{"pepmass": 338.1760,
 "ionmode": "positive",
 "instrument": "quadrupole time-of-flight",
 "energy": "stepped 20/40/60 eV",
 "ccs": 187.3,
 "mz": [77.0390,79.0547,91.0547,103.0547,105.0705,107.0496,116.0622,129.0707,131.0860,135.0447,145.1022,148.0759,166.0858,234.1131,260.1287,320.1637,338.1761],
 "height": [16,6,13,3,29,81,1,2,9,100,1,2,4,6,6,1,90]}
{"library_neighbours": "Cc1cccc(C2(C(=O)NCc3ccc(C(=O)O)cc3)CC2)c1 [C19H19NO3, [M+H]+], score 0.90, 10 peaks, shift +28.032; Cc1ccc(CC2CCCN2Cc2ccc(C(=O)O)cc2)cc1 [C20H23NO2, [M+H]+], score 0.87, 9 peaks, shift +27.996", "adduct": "[M+H]+", "formula": "C21H23NO3", "fragments": "135.0447 C8H7O2+; 107.0496 C7H7O+; 105.0705 C8H9+", "diagnostic_ions": "91.0547 = benzyl/tropylium; 77.0390 = phenyl", "groups": "carboxylic acid, amide, benzene ring", "smiles": "CN(Cc1ccc(C(=O)O)cc1)C(=O)CC1CC(c2ccccc2)C1", "name": "4-{[N-methyl-2-(3-phenylcyclobutyl)acetamido]methyl}benzoic acid"}
